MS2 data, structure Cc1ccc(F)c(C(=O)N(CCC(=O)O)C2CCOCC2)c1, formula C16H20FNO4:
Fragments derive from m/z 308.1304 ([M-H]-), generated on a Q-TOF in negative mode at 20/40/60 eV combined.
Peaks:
89.041,34%  109.046,73% [C7H6F-]  236.109,100% [C13H15FNO2-]  308.131,17% [C16H19FNO4-]
CCS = 174.9
